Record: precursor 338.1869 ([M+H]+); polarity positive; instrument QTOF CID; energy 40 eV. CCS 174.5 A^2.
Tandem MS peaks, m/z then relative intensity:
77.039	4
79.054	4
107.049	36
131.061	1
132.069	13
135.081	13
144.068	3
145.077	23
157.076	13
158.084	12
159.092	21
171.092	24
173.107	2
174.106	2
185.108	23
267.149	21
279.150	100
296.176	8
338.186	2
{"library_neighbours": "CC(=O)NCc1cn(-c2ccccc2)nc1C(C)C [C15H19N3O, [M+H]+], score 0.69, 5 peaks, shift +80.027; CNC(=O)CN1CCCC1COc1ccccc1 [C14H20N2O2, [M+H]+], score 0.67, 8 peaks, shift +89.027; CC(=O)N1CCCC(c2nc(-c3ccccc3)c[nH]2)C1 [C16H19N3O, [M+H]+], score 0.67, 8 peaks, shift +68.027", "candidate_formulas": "C20H23N3O2 (+1.8 ppm), C12H27N5O4S (+3.7 ppm), C13H28FN5S2 (+7.7 ppm); 29 CHNOPSFCl formulas within 10 ppm", "formula": "C20H23N3O2", "fragments": "279.150 C18H19N2O+, 267.149 C17H19N2O+, 185.108 C12H13N2+, 171.092 C11H11N2+, 159.092 C10H11N2+, 145.077 C9H9N2+, 135.081 C9H11O+, 107.049 C7H7O+", "smiles": "CC(=O)NCCc1nc2ccccc2n1CCCOc1ccccc1"}
